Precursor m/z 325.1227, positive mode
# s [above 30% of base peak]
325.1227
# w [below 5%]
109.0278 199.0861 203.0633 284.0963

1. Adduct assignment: [M+H]+
2. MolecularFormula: C16H16N6S
3. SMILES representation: C1CCc2sc3ncnc(-n4nc(C)c(C#N)c4N)c3c2CC1
4. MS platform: Orbitrap ID-X
5. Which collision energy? NCE 20%
